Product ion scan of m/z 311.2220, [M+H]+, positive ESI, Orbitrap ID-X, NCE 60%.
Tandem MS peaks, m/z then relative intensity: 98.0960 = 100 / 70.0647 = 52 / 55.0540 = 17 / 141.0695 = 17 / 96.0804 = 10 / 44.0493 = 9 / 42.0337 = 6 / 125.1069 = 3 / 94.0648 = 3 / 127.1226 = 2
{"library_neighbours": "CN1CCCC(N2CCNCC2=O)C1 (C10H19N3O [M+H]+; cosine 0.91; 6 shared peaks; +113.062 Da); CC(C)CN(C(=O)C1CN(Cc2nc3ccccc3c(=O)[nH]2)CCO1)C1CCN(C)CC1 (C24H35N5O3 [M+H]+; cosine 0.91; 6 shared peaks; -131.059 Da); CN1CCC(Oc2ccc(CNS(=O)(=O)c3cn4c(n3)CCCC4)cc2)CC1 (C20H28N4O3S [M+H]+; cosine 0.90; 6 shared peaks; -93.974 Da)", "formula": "C19H26N4", "fragments": "98.0960 C6H12N+, 70.0647 C4H8N+, 55.0540 C4H7+", "smiles": "CN1CCC(N2CC(n3c(C4CC4)nc4ccccc43)C2)CC1"}
